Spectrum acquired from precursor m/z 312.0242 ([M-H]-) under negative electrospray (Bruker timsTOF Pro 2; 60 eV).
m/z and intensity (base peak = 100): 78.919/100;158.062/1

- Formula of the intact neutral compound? C13H16BrNO3
- Main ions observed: 78.919 Br-
- Informative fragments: 78.919 = bromide
- Give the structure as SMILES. CCCN(CC(=O)O)C(=O)c1cc(C)cc(Br)c1
- Record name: 2-[1-(3-bromo-5-methylphenyl)-N-propylformamido]acetic acid
